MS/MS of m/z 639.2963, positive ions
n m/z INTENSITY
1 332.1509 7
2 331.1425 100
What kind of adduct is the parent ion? [2M+Na]+. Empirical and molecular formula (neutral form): C19H20N2O2. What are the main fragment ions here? 331.1425 C19H20N2NaO2+. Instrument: Bruker timsTOF Pro 2. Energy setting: 40 eV. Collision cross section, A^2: 239.6.
